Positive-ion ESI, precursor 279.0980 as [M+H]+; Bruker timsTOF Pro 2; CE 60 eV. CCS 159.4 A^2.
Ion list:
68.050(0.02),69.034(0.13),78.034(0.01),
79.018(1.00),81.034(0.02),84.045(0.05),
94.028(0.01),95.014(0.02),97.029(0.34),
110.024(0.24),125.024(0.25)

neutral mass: 278.0903
formula: C13H14N2O5
fragments: 125.024 C6H5O3+; 97.029 C5H5O2+; 79.018 C5H3O+
rdbe: 8
smiles: C(=O)(OCC)c1ccc(CNC(=O)c2cc(C)on2)o1
